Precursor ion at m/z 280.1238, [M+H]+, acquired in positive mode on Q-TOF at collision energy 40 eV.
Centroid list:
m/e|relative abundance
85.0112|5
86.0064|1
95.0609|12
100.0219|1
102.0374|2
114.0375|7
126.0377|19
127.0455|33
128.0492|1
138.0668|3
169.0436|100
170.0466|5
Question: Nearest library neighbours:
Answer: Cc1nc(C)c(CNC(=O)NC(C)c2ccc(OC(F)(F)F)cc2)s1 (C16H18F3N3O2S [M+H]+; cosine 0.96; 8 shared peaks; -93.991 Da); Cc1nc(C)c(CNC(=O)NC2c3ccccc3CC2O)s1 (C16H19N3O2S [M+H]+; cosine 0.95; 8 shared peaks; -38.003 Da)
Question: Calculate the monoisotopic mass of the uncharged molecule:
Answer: 279.1154
Question: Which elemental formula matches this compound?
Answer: C12H17N5OS
Question: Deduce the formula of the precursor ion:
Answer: C12H18N5OS+
Question: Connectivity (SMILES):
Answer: Cc1nc(C)c(CNC(=O)NCc2cnn(C)c2)s1
